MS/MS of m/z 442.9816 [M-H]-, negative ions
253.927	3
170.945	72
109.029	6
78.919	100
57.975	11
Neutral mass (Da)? 443.9892
Top-ranked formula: C18H13BrN4O3S
Any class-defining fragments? 78.919 = bromide
Structural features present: benzene ring, aryl bromide
Top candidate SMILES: Brc1ccc(OCc2nnc3sc(C4COc5ccccc5O4)nn23)cc1
Substance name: 4-bromophenyl [6-(2,3-dihydro-1,4-benzodioxin-2-yl)[1,2,4]triazolo[3,4-b][1,3,4]thiadiazol-3-yl]methyl ether
MS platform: Orbitrap ID-X, MSn scans merged into one pseudo-MS2
Energy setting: stepped or merged NCE 15/20/40/60
